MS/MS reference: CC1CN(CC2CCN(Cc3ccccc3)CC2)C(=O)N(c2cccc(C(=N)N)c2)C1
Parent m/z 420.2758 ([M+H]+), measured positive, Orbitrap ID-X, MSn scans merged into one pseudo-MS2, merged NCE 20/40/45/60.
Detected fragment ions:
65.0385 428 C5H5+
84.0806 48 C5H10N+
91.0541 999 C7H7+
96.0806 143 C6H10N+
98.0963 216 C6H12N+
188.1434 947 C13H18N+
228.1134 93 C13H14N3O+
420.2759 162 C25H34N5O+
